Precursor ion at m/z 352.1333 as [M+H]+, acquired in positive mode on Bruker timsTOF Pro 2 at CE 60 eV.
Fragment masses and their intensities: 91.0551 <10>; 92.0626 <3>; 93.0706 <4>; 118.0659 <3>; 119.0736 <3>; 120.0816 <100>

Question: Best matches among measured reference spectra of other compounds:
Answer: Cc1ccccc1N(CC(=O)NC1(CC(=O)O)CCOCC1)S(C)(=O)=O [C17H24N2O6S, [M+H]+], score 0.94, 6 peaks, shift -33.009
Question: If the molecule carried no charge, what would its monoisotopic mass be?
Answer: 351.1253
Question: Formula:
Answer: C16H21N3O4S
Question: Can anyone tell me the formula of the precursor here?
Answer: C16H22N3O4S+
Question: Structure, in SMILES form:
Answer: Cc1ccc(N(CCC(=O)O)S(=O)(=O)c2cn(C(C)C)cn2)cc1
